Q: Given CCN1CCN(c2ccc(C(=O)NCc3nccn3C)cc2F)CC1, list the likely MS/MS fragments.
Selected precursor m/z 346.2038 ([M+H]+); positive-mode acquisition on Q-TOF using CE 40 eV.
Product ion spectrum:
[95.0605,59]; [99.0924,31]; [112.0996,49]; [123.0246,199]; [151.0798,29]; [164.0515,108]; [178.0906,54]; [192.1064,54]; [207.1296,34]; [235.1243,999]
